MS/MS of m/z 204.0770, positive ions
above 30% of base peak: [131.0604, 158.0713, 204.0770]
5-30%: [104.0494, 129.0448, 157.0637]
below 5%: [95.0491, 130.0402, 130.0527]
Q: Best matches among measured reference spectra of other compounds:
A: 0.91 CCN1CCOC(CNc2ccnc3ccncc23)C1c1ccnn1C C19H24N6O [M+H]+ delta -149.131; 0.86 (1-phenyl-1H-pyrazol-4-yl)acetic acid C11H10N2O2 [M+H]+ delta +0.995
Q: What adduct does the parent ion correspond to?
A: [M+H]+
Q: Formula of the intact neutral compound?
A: C10H9N3O2
Q: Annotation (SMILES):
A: O=C(O)CNc1ncnc2ccccc12
Q: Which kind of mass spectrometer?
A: Orbitrap ID-X
Q: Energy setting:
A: NCE 20/30/45/60 merged
